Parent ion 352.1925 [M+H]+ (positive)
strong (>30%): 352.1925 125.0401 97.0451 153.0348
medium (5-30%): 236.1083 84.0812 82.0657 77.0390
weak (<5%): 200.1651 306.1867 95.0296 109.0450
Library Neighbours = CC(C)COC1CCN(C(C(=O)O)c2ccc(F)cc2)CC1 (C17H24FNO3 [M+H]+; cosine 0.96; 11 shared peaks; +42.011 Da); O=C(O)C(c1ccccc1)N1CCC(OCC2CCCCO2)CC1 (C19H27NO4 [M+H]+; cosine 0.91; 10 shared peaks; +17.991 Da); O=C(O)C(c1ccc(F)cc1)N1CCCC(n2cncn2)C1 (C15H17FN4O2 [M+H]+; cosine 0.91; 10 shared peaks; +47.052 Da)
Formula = C19H26FNO4
Precursor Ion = C19H27FNO4+
Smiles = c1cc(C(C(=O)O)N2CCC(OCC3CCCCO3)CC2)ccc1F
Instrument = Bruker timsTOF Pro 2
Collision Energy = 20/40/60 eV combined
Ccs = 185.3
